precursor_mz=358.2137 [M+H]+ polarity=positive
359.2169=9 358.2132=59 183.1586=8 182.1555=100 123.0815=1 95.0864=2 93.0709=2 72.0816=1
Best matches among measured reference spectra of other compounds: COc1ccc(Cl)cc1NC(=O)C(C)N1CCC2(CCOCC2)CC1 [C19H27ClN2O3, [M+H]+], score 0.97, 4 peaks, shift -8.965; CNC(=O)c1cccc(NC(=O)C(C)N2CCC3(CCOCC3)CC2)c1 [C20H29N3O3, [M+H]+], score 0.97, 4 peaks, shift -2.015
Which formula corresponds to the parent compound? C20H27N3O3
Assign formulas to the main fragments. 182.1555 C11H20NO+
Inferred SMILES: CC(C(=O)N1CC(=O)Nc2ccccc21)N1CCCC2(CCOCC2)C1
MS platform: Bruker timsTOF Pro 2
CE: stepped 20/40/60 eV
CCS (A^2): 186.6
